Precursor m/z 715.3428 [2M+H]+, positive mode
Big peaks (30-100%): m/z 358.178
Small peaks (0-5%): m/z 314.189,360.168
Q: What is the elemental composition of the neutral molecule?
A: C19H23N3O4
Q: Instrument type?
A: Bruker timsTOF Pro 2
Q: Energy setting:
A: 20 eV
Q: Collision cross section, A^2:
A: 252.6
